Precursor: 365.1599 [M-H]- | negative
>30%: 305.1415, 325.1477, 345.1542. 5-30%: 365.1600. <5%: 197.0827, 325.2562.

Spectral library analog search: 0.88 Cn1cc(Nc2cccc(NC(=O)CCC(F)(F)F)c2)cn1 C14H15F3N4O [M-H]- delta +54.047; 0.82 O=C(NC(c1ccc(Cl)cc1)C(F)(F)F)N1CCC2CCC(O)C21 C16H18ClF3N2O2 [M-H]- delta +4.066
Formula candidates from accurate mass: C18H21F3N4O (+1.2 ppm), C14H26F4O6 (+1.7 ppm), C12H23F5N4O3 (-5.1 ppm), C11H18F4N10 (+5.4 ppm), C11H26F3N4O4P (+7.6 ppm); 67 CHNOPSFCl formulas within 10 ppm
What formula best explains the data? C18H21F3N4O
Structure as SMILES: Cn1cc(Nc2cccc(NC(=O)C3CCCCC3C(F)(F)F)c2)cn1
Any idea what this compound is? rac-(1R,2R)-N-{3-[(1-methyl-1H-pyrazol-4-yl)amino]phenyl}-2-(trifluoromethyl)cyclohexane-1-carboxamide
Instrument: Bruker timsTOF Pro 2
Energy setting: 20 eV
CCS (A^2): 187.5
